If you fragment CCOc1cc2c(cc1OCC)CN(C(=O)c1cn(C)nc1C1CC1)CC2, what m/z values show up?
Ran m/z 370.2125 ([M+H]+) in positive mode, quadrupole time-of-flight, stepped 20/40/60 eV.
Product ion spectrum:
# strong
149.0716 151.0868 370.2136
# medium
80.0502 94.0657 121.0766 123.0560
# weak
108.0450
